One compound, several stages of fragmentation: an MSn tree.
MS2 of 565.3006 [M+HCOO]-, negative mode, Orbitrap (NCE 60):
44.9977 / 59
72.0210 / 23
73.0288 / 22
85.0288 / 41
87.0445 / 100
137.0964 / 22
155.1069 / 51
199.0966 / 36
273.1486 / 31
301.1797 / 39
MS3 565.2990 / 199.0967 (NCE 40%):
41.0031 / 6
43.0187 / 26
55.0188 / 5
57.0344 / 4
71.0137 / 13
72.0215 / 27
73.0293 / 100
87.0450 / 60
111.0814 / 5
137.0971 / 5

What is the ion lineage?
C30H45O10-, minus C20H30O6 gives C10H15O4-
FORMULA	C29H44O8
CLASS	Prenol lipids / Triterpenoids
NAME	Cyasterone
SMILES	CC1OC(=O)C(C)C1CC(O)C(C)(O)C1CCC2(O)C3=CC(=O)C4CC(O)C(O)CC4(C)C3CCC12C
MAIN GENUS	Ajuga
